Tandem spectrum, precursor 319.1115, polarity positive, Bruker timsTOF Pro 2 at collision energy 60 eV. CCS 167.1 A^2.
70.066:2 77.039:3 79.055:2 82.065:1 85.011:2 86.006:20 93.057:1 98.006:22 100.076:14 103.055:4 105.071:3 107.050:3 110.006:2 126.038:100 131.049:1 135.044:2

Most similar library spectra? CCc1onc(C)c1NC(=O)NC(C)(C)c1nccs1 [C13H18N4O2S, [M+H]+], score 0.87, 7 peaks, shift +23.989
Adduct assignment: [M+H]+
Possible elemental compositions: C16H15F5O (-0.3 ppm), C9H18N8OS2 (-0.9 ppm), C16H18N2O3S (+1.3 ppm); 63 CHNOPSFCl formulas within 10 ppm
Composition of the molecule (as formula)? C16H18N2O3S
Annotate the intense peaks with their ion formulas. 126.038 C6H8NS+; 107.050 C7H7O+; 103.055 C8H7+; 100.076 C5H10NO+; 86.006 C3H4NS+; 77.039 C6H5+
Are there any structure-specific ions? 77.039 = phenyl
Structure, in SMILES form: CC(C)(NC(=O)CCc1ccc(C(=O)O)cc1)c1nccs1
What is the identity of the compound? 4-(2-{[2-(1,3-thiazol-2-yl)propan-2-yl]carbamoyl}ethyl)benzoic acid
